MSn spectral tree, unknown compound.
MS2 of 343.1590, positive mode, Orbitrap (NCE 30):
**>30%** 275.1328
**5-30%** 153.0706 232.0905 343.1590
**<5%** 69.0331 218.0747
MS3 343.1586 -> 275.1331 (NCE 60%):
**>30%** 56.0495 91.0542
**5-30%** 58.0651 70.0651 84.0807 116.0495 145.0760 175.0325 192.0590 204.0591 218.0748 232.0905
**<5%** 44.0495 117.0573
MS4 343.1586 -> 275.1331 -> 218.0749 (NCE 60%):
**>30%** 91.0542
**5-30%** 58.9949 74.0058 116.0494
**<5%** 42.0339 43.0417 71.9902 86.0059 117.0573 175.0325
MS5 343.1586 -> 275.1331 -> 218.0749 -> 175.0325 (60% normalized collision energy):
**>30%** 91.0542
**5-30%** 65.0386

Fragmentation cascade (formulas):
C18H23N4OS+ -(C4H4O)-> C14H19N4S+ -(C3H7N)-> C11H12N3S+ -(C2H5N)-> C9H7N2S+
How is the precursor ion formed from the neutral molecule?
[M+H]+
Based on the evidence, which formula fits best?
C18H22N4OS
What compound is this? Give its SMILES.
O=C(C1CC1)N1CCCN(c2nnc(Cc3ccccc3)s2)CC1
